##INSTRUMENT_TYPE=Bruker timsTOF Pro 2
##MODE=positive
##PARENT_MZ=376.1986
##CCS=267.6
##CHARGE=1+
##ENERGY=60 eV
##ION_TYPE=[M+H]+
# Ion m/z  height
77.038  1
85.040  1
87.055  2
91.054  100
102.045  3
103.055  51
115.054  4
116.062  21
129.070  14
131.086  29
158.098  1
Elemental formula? C18H25N5O4. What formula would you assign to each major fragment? 131.086 C10H11+, 129.070 C10H9+, 116.062 C9H8+, 115.054 C9H7+, 103.055 C8H7+, 91.054 C7H7+. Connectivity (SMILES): CNC(=O)NC(=O)CN(CC(=O)NC(=O)NC)CC1(c2ccccc2)CC1. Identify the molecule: 3-methyl-1-[2-({2-[(methylcarbamoyl)amino]-2-oxoethyl}[(1-phenylcyclopropyl)methyl]amino)acetyl]urea.
